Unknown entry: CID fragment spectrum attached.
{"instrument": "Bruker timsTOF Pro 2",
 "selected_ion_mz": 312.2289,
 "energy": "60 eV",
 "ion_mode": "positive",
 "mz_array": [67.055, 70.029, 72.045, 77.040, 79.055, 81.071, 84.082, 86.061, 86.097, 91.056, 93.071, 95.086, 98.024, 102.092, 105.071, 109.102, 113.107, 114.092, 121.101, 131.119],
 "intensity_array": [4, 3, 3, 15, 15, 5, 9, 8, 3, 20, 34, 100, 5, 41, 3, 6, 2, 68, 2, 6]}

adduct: [M+H]+
formula: C16H29N3O3
smiles: CCCNC(=O)CCNC(=O)NC1CCCC12CCOCC2
